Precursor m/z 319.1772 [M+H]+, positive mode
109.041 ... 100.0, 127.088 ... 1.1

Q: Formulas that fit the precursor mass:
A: C13H23FN4O4 (-1.3 ppm), C16H22N4O3 (+2.3 ppm), C13H26ClF3N2O (+4.2 ppm); 24 CHNOPSFCl formulas within 10 ppm
Q: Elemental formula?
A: C16H22N4O3
Q: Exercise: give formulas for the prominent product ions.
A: 109.041 C5H5N2O+
Q: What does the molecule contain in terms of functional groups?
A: amide, imide, pyrazole
Q: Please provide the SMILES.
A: C1(N(C(=O)c2cc(C)n(C(C)(C)C)n2)C2CC2)CC(=O)NC1=O
Q: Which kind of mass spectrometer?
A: Bruker timsTOF Pro 2
Q: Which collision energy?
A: 40 eV
Q: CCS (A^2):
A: 178.2
